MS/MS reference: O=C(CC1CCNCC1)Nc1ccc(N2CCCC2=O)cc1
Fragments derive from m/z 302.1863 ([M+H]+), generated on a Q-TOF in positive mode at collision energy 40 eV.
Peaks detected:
80.0492|47
82.0653|1000
83.0493|194
98.0972|29
126.0915|595
175.0859|129
177.1024|495
286.1640|22
CCS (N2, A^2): 171.9
